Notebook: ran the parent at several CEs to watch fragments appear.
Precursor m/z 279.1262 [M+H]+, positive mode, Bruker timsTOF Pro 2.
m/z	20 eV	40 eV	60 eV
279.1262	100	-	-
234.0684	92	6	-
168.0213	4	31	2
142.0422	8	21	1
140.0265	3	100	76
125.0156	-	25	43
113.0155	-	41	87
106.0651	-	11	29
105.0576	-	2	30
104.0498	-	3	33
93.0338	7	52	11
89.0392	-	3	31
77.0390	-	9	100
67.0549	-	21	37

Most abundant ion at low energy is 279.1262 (C15H20ClN2O+); at high energy it is 77.0390 (C6H5+).
Main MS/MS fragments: 234.0684 C13H13ClNO+; 168.0213 C8H7ClNO+; 142.0422 C7H9ClN+; 140.0265 C7H7ClN+; 125.0156 C7H6Cl+; 113.0155 C6H6Cl+; 106.0651 C7H8N+; 105.0576 C7H7N+. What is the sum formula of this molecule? C15H19ClN2O. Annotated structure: CN(C)Cc1cc(NC(=O)C2CC=CC2)ccc1Cl. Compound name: N-{4-chloro-3-[(dimethylamino)methyl]phenyl}cyclopent-3-ene-1-carboxamide.
